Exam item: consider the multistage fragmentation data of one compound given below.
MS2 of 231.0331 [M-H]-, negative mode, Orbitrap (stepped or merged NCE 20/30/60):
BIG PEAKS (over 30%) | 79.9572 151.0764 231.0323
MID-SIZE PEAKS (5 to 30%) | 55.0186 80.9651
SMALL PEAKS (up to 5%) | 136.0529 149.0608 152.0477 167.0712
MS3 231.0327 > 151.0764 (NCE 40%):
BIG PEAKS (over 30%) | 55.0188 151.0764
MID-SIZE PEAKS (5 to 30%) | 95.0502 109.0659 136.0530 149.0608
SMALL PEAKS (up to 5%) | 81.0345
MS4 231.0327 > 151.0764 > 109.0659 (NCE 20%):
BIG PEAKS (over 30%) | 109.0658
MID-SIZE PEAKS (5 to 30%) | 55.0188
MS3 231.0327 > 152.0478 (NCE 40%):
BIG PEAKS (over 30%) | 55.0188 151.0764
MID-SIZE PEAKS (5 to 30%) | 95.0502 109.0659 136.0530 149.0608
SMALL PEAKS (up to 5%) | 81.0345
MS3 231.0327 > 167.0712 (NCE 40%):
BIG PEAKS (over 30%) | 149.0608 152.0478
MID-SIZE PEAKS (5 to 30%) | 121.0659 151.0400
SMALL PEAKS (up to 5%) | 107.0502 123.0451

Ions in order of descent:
C9H11O5S- -(O3S)-> C9H11O2- -(C2H2O)-> C7H9O-
FORMULA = C9H12O5S
SMILES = Cc1cc(OS(=O)(=O)O)c(C)c(O)c1C
